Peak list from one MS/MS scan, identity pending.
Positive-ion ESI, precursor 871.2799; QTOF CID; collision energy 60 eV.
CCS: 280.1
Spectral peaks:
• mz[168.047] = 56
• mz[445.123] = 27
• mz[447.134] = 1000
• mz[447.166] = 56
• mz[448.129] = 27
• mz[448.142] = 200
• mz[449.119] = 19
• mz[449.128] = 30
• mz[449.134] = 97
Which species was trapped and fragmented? [2M+Na]+. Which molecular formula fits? C23H24N2O4S. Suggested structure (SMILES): c1ccccc1CNS(=O)(=O)c1cccc(C(=O)NCCc2ccccc2OC)c1.
